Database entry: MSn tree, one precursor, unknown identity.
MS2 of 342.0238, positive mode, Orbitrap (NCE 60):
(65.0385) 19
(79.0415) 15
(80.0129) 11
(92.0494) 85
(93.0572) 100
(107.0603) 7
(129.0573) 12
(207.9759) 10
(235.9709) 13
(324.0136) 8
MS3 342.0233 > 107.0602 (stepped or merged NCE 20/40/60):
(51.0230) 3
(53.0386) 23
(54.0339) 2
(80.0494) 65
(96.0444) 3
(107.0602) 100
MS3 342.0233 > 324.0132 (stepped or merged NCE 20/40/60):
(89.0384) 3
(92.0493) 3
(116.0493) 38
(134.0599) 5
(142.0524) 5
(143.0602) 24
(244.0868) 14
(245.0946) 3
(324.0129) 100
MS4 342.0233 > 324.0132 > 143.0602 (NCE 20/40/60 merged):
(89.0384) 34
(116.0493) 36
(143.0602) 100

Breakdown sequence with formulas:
C16H13BrN3O+ -(H2O)-> C16H11BrN3+ -(C7H4BrN)-> C9H7N2+
1. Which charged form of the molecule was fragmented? [M+H]+
2. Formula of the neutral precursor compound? C16H12BrN3O
3. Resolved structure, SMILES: O=c1ccc(-c2cccc(Br)c2)nn1Cc1cccnc1
